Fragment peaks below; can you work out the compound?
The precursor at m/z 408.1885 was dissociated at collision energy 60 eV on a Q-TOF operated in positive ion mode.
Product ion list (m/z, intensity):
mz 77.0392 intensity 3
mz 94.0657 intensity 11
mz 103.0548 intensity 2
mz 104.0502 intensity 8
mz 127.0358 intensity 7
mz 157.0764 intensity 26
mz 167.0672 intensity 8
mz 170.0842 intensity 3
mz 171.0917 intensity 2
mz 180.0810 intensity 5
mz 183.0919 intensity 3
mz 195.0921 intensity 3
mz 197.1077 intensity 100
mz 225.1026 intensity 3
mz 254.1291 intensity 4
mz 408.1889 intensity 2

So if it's [M+H]+, the molecule itself is 408.1885 - 1.0073 = 407.1812 Da.
Taking C24H23F2N3O from the 105 candidates at 10 ppm (+0.7 ppm error, RDBE 14).
Working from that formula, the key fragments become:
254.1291 C15H16N3O+, loss of C9H8F2
197.1077 C13H13N2+, loss of C11H11F2NO
180.0810 C13H10N+, loss of C11H14F2N2O
167.0672 C10H9F2+, loss of C14H15N3O
157.0764 C10H9N2+, loss of C14H15F2NO
127.0358 C7H5F2+, loss of C17H19N3O
94.0657 C6H8N+, loss of C18H16F2N2O
These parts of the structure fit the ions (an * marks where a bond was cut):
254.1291 *CN(*)C(=O)C1CCn2c(cnc2-c2ccccc2)C1
197.1077 *C1CCn2c(cnc2-c2ccccc2)C1
167.0672 *CCc1c(F)cc(F)cc1C(*)C
127.0358 *Cc1c(*)cc(F)cc1F
Spectrum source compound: CC1c2cc(F)cc(F)c2CCN1C(=O)C1CCn2c(cnc2-c2ccccc2)C1, C24H23F2N3O.
Stereo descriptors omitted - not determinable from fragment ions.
